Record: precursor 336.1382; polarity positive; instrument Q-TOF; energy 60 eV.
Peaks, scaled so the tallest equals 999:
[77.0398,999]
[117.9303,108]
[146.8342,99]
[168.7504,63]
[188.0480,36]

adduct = [M+H]+
formula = C16H21N3O3S
diagnostic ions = 77.0398 = phenyl
groups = sulfone, nitrile, urea, benzene ring
smiles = CC1CCS(=O)(=O)CCN1C(=O)NCCc1cccc(C#N)c1
name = N-[2-(3-cyanophenyl)ethyl]-5-methyl-1,1-dioxo-1lambda6,4-thiazepane-4-carboxamide
